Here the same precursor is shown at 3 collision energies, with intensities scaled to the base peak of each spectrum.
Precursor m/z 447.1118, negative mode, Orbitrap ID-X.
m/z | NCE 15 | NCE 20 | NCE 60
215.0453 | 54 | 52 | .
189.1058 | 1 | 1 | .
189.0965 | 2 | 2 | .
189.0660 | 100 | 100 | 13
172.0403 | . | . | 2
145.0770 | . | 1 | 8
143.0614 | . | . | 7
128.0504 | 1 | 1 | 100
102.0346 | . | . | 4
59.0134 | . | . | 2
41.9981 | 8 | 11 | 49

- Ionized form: [M+Cl]-
- Composition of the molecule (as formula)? C25H20N2O4
- In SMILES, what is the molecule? N#Cc1ccc(C(CC(=O)O)NC(=O)OCC2c3ccccc3-c3ccccc32)cc1
